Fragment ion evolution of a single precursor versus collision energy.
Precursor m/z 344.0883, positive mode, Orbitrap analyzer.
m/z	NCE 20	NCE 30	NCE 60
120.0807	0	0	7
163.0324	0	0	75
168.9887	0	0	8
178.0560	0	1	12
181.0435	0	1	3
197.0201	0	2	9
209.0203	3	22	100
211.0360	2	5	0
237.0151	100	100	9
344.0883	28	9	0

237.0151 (C10H9N2OS2+) rules the low-energy spectrum, and 209.0203 (C9H9N2S2+) rules the high-energy one.
ADDUCT	[M+H]+
FRAGMENTS	237.0151 C10H9N2OS2+; 209.0203 C9H9N2S2+; 163.0324 C8H7N2S+
FORMULA	C17H17N3OS2
SMILES	c12c(SCC(=O)Nc3ccccc3C)ncnc1sc(C)c2C
